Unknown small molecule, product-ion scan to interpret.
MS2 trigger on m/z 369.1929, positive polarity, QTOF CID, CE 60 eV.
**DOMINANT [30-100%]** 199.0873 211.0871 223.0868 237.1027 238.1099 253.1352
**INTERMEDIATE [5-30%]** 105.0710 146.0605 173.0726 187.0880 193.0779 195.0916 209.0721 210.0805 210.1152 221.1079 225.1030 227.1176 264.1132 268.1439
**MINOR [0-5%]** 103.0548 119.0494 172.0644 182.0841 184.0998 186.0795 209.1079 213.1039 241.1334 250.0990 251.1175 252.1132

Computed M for [M+H]+: 369.1929 - 1.0073 = 368.1856
formula_candidates=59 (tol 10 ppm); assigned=C20H24N4O3; error=+2.1 ppm; rdbe=11
Reading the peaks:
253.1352 C16H17N2O+, loss of C4H8N2O2
238.1099 C15H14N2O+, loss of C5H11N2O2
237.1027 C15H13N2O+, loss of C5H12N2O2
225.1030 C14H13N2O+, loss of C6H12N2O2
223.0868 C14H11N2O+, loss of C6H14N2O2
211.0871 C13H11N2O+, loss of C7H14N2O2
210.1152 C14H14N2+, loss of C6H11N2O3
210.0805 C13H10N2O+, loss of C7H15N2O2
199.0873 C12H11N2O+, loss of C8H14N2O2
Bond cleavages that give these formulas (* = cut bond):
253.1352 *CCC(CC*)c1nccc(-c2ccccc2OC)n1
199.0873 *C(*)c1nccc(-c2ccccc2OC)n1
Our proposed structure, COc1ccccc1-c1ccnc(C2CCN(C(=O)C3(O)CNC3)CC2)n1, matches the formula C20H24N4O3.
